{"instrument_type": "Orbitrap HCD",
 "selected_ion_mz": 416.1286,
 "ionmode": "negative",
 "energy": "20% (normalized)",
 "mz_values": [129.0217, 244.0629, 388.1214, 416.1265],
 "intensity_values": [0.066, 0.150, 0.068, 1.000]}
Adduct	[M-H]-
Candidate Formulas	C23H20ClN5O (+0.6 ppm), C18H25F2N3O2S2 (+0.6 ppm), C22H20N5O2P (+1.0 ppm); 82 CHNOPSFCl formulas within 5 ppm
Formula	C23H20ClN5O
Precursor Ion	C23H19ClN5O-
Groups	amide, benzene ring, pyridine, pyrazole, aryl chloride
Smiles	Cc1nn(Cc2cccc(C(=O)NN=Cc3cccc4cccnc34)c2)c(C)c1Cl
